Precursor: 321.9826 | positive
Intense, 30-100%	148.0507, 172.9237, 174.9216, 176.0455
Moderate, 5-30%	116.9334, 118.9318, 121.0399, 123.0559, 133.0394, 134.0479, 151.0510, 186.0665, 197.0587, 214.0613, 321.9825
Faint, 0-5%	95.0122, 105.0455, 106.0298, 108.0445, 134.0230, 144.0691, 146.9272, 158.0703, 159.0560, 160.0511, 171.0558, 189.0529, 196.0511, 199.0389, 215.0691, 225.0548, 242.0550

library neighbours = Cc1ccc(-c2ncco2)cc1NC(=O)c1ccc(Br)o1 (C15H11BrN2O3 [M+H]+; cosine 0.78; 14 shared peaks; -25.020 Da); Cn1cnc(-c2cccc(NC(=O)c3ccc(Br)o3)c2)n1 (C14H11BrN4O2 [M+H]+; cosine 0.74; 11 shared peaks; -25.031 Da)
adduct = [M+H]+
neutral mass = 320.9749
formula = C12H8BrN3O3
fragments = 176.0455 C8H6N3O2+, 172.9237 C5H2BrO2+, 148.0507 C7H6N3O+
groups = amide, benzene ring, furan, imidazole, aryl bromide
smiles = O=C(Nc1ccc2[nH]c(=O)[nH]c2c1)c1ccc(Br)o1
instrument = Bruker timsTOF Pro 2
collision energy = 40 eV
ccs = 173.8
